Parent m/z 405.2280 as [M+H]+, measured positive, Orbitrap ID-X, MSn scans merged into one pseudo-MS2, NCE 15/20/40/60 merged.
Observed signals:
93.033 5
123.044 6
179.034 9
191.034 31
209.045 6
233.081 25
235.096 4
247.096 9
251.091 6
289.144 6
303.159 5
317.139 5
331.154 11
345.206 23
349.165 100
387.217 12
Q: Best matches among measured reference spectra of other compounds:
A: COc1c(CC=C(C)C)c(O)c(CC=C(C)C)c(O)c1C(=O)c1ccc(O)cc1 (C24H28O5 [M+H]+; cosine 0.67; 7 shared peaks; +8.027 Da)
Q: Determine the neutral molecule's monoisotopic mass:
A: 404.2199
Q: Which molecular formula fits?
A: C23H32O6
Q: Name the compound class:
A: Organoheterocyclic compounds > Benzopyrans > 1-benzopyrans
Q: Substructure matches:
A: carboxylic acid, ketone, phenol, methoxy, benzene ring, prenyl
Q: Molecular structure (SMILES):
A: CCCC(CC(=O)O)c1c(OC)c(CC=C(C)C)c(O)c2c1OC(C)C(C)C2=O
